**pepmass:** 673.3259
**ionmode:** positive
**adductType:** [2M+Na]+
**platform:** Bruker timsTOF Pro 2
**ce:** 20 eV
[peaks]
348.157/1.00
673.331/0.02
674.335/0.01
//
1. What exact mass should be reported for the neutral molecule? 325.1678
2. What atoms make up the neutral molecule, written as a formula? C20H23NO3
